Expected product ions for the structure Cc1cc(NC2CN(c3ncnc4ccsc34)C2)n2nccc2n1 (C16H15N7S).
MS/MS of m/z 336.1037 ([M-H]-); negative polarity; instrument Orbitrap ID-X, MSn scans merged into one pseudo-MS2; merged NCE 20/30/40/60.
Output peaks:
# 5-30%
65.0144 66.0097 81.9757 106.0410 118.0536 123.0023 132.0565 [C7H6N3-] 146.0722 [C8H8N3-] 149.0176 [C7H5N2S-] 174.0131 [C8H4N3S-] 176.0285 [C8H6N3S-]
# >30%
82.0410 147.0674 [C7H7N4-] 150.0129 [C6H4N3S-] 173.0830 [C9H9N4-] 336.1034 [C16H14N7S-]
